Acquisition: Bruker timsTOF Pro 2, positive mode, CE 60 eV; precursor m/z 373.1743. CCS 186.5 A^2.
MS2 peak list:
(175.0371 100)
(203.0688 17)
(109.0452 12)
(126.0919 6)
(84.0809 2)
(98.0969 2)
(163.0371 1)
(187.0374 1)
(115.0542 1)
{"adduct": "[M+H]+", "neutral_mass": "372.1661", "formula": "C18H23F3N2O3", "groups": "amide; lactam; benzene ring; trifluoromethyl", "smiles": "CC(C)(C(=O)NC1CCC(=O)NC1(C)C)c1ccc(OC(F)(F)F)cc1"}
